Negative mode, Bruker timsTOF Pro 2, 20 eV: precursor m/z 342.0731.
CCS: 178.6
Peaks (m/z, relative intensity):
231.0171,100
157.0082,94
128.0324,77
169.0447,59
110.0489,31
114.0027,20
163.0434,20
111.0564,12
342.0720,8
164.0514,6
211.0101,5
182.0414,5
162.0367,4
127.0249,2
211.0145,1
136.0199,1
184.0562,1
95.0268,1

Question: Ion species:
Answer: [M-H]-
Question: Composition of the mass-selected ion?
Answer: C14H14F2N3O3S-
Question: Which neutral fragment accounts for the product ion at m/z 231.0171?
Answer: C5H7N2O
Question: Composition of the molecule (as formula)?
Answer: C14H15F2N3O3S
Question: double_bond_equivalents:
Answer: 8
Question: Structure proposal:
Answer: CCc1noc(CS(=O)C(C)C(=O)Nc2c(F)cccc2F)n1
